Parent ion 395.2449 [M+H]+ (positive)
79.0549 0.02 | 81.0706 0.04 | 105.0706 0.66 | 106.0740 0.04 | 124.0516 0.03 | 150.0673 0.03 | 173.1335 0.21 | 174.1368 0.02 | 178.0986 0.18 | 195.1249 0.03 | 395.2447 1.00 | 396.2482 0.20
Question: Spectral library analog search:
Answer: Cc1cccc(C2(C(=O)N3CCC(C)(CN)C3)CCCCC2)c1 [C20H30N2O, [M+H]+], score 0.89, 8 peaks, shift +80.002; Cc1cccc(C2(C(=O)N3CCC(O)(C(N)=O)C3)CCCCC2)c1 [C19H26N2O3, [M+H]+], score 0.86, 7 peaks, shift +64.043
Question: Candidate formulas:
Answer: C23H30N4O2 (+1.9 ppm), C21H35N2O3P (-2.3 ppm), C13H31FN10OS (-2.7 ppm); 45 CHNOPSFCl formulas within 10 ppm
Question: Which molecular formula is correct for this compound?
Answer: C23H30N4O2
Question: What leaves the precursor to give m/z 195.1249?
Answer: C14H16O
Question: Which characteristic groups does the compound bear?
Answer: amide; benzene ring; piperidine
Question: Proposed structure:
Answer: Cc1cccc(C2(C(=O)NC3CCCN(c4ncc[nH]c4=O)C3)CCCCC2)c1
Question: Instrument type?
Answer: Bruker timsTOF Pro 2
Question: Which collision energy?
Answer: stepped 20/40/60 eV
Question: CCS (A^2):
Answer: 195.7
